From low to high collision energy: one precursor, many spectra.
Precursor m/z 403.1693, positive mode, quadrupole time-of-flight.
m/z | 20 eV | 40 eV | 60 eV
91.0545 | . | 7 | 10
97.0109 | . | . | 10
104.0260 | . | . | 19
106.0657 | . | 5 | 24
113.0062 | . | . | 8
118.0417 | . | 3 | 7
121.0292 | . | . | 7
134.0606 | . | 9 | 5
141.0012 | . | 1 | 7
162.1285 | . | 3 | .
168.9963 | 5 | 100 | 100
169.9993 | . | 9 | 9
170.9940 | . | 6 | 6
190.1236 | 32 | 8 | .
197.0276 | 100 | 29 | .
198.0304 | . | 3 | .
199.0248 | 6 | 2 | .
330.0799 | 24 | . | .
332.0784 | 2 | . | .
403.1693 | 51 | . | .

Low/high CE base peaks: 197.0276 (C9H9O3S+) / 168.9963 (C7H5O3S+).
Question: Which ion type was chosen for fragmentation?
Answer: [M+H]+
Question: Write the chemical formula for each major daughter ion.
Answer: 330.0799 C17H16NO4S+; 197.0276 C9H9O3S+; 190.1236 C12H16NO+; 168.9963 C7H5O3S+; 106.0657 C7H8N+; 104.0260 C7H4O+; 97.0109 C5H5S+; 91.0545 C7H7+
Question: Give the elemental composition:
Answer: C21H26N2O4S
Question: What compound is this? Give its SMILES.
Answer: CCC(C)NC(=O)c1ccc(CNC(=O)c2ccccc2S(=O)(=O)CC)cc1
